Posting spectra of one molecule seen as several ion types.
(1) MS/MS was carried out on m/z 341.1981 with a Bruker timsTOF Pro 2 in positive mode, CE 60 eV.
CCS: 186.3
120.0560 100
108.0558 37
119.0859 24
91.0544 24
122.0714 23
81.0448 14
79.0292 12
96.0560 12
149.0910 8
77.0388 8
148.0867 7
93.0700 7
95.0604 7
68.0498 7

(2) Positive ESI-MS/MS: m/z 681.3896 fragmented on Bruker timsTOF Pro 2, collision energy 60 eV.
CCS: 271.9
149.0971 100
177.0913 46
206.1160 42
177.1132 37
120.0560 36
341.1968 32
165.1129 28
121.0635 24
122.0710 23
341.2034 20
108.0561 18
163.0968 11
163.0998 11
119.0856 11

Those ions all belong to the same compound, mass 340.1908 from 341.1981 as [M+H]+, 340.1912 from 681.3896 as [2M+H]+.
formula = C19H24N4O2
fragments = from the [2M+H]+ precursor, 341.1968 C19H25N4O2+, 177.1132 C9H13N4+, 177.0913 C11H13O2+, 149.0971 C10H13O+, 120.0560 C6H6N3+
smiles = Cc1cc(C)c(OCC(=O)N2CCN(c3cnccn3)CC2)c(C)c1
